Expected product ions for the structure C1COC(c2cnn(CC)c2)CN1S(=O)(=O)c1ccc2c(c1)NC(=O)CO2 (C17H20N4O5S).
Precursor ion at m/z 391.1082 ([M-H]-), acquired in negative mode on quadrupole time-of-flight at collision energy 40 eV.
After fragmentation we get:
147.033; 100
363.113; 83 C16H19N4O4S-
391.108; 56 C17H19N4O5S-
183.000; 30
119.038; 22
135.033; 19
361.097; 18 C16H17N4O4S-
146.025; 7 C8H4NO2-
180.984; 6
117.022; 6
